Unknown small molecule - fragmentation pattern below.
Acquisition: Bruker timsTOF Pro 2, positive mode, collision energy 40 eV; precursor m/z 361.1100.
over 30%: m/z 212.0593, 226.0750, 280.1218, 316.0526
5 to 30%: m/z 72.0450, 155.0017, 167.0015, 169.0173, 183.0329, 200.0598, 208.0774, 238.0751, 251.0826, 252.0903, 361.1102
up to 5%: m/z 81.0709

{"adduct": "[M+H]+", "formula": "C14H21ClN4O3S", "smiles": "CN(C)C(=O)c1cnc(N2CCC(CS(N)(=O)=O)CC2)c(Cl)c1"}
